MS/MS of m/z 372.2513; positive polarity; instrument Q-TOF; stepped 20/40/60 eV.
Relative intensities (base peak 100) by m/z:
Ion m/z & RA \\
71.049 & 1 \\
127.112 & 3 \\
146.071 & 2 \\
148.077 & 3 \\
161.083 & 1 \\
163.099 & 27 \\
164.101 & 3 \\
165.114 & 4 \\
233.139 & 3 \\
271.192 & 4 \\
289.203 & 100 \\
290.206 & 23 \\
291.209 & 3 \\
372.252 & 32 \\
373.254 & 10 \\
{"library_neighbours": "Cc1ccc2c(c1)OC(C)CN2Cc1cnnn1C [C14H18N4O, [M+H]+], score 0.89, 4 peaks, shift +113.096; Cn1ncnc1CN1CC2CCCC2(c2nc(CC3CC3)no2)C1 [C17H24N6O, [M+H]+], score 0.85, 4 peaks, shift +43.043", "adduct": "[M+H]+", "formula": "C19H29N7O", "fragments": "289.203 C16H25N4O+, 271.192 C16H23N4+, 165.114 C8H13N4+, 163.099 C8H11N4+", "smiles": "c1nnc(C2CCCN2c2nccc(NC3CCCOC3C(C)C)n2)n1C"}
